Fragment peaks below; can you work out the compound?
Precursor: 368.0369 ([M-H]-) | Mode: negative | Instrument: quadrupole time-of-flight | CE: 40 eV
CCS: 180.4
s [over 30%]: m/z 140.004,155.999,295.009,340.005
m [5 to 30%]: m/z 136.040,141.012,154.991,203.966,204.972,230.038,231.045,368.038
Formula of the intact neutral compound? C16H16ClNO5S
Propose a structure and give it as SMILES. CCOc1cc(C)c(Cl)cc1S(=O)(=O)Nc1cccc(C(=O)O)c1
